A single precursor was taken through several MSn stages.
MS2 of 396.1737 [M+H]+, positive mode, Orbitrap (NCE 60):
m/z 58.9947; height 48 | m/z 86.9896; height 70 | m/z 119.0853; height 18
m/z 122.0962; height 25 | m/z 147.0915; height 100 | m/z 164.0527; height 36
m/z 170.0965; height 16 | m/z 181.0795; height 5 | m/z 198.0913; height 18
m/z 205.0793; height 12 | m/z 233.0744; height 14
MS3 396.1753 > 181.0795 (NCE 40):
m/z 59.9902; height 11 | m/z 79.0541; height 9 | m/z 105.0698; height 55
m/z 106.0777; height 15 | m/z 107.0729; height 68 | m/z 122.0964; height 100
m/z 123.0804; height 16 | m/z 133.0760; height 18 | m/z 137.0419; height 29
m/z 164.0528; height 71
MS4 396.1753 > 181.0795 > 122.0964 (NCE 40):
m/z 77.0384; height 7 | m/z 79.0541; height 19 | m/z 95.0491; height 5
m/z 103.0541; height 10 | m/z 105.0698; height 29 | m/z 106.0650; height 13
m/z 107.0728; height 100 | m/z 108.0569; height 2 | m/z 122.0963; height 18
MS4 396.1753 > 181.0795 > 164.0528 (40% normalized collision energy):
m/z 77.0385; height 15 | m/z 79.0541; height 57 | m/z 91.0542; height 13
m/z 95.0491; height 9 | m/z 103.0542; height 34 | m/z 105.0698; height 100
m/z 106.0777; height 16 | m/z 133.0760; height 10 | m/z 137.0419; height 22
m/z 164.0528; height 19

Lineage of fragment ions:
C22H26N3O2S+ -(C13H13NO2)-> C9H13N2S+ -(CHNS)-> C8H12N+
C22H26N3O2S+ -(C13H13NO2)-> C9H13N2S+ -(H3N)-> C9H10NS+
{"formula": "C22H25N3O2S", "smiles": "Cc1cc(C)c(NC(=O)CC2SC(Nc3ccc(C)c(C)c3)=NC2=O)c(C)c1"}
